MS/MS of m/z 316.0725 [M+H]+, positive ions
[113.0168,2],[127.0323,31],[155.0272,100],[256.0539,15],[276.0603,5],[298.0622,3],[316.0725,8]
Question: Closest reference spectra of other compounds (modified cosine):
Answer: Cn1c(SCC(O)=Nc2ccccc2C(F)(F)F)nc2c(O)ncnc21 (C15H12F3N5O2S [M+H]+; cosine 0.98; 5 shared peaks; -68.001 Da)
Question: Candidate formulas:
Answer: C13H12F3N3OS (-0.3 ppm), C12H23Cl2NS2 (+1.0 ppm), C7H12ClF2N7O3 (-1.9 ppm), C18H9N3O3 (+2.6 ppm), C9H15ClF5NO3 (-2.7 ppm); 32 CHNOPSFCl formulas within 5 ppm
Question: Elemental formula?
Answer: C13H12F3N3OS
Question: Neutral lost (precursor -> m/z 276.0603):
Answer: F2H2
Question: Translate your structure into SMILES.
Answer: Cn1ccnc1SCC(=O)Nc1ccccc1C(F)(F)F
Question: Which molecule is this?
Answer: 2-[(1-methyl-1H-imidazol-2-yl)sulfanyl]-N-[2-(trifluoromethyl)phenyl]acetamide
Question: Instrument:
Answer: Orbitrap ID-X
Question: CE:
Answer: NCE 30
